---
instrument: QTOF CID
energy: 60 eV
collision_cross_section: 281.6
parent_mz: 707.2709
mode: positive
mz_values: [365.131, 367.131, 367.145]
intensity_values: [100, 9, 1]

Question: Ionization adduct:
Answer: [2M+Na]+
Question: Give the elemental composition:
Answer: C19H22N2O2S
